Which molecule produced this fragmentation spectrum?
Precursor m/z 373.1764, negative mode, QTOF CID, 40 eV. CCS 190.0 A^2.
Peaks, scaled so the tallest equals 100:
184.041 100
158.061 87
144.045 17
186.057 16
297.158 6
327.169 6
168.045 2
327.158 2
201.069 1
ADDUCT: [M+HCOO]-
FORMULA: C19H24N2O3
SMILES: n1(CC(=O)N2CCC(CO)(CCC)C2)ccc(=O)c2ccccc21
